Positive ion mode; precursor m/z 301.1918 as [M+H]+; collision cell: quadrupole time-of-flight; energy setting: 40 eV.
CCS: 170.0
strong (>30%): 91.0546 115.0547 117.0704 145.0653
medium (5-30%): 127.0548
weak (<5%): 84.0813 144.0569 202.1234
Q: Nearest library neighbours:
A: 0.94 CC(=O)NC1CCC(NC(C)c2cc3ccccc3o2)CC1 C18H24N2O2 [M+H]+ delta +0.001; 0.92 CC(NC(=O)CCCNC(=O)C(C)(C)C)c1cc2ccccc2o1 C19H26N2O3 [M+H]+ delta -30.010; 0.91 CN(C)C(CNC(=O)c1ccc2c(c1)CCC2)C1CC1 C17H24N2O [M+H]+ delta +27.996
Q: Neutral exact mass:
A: 300.1838
Q: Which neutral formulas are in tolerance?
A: C18H24N2O2 (+2.5 ppm), C16H29O3P (-3.0 ppm), C15H28ClF3 (+4.5 ppm), C13H25ClN6 (+5.3 ppm), C13H24F4N2O (+6.8 ppm); 17 CHNOPSFCl formulas within 10 ppm
Q: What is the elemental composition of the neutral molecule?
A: C18H24N2O2
Q: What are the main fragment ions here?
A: 145.0653 C10H9O+; 127.0548 C10H7+; 117.0704 C9H9+; 115.0547 C9H7+; 91.0546 C7H7+
Q: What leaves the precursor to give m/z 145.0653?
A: C8H16N2O
Q: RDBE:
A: 8
Q: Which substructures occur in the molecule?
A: amide, tertiary amine, benzene ring, pyrrolidine, alkyne
Q: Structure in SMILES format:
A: C#CCOc1ccccc1CN(C)C(C)C(=O)N1CCCC1
